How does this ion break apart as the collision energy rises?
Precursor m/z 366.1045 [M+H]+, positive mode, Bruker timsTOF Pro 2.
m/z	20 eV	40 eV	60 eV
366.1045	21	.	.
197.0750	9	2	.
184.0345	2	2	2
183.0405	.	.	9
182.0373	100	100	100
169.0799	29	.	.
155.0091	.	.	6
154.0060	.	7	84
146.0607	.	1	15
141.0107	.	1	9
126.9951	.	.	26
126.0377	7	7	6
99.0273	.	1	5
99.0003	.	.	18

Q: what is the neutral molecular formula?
C17H20ClN3O2S
What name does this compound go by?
2-(6-chloro-3,4-dihydro-2H-1,4-benzoxazin-4-yl)-N-[(5-ethyl-1,3-thiazol-2-yl)methyl]-N-methylacetamide
Identify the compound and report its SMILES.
CCc1cnc(CN(C)C(=O)CN2CCOc3ccc(Cl)cc32)s1
